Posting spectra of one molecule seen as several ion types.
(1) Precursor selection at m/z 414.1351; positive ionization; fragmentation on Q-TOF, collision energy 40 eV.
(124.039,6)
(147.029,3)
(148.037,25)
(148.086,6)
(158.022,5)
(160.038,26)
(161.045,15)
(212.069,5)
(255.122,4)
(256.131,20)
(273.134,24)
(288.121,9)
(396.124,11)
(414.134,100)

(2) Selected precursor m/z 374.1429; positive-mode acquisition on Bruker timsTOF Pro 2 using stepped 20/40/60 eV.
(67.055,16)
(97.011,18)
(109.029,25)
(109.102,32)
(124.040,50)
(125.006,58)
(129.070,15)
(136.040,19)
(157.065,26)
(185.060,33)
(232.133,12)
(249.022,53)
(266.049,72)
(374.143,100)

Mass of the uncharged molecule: 391.1459 from 414.1351 as [M+Na]+, 391.1462 from 374.1429 as [M+H-H2O]+.
formula: C20H25NO5S
fragments: from the [M+H-H2O]+ precursor, 266.049 C12H12NO4S+, 249.022 C12H9O4S+, 125.006 C6H5OS+, 124.040 C6H6NO2+, 109.102 C8H13+
smiles: O=C(NCC1(O)CCCCCC1)c1occc1CS(=O)(=O)c1ccccc1
